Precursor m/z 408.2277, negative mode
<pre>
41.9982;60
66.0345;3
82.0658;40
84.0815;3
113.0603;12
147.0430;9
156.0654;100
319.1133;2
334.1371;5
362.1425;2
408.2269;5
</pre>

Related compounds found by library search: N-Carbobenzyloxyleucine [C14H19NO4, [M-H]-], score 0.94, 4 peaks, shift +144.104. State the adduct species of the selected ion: [M-H]-. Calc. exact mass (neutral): 409.2365. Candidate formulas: C12H31F4N9S (-2.3 ppm), C14H29F2N9O3 (-2.8 ppm), C24H31N3O3 (-3.8 ppm); 28 CHNOPSFCl formulas within 5 ppm. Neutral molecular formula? C24H31N3O3. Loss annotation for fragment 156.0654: C17H20N2. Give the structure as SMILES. CCC(C)C(NC(=O)N1CCN(C(c2ccccc2)c2ccccc2)CC1)C(=O)O. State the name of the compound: rac-(2S,3R)-2-[(4-benzhydrylpiperazine-1-carbonyl)amino]-3-methyl-pentanoic acid. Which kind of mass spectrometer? Orbitrap ID-X, MSn scans merged into one pseudo-MS2. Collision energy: stepped or merged NCE 20/30/40/60.
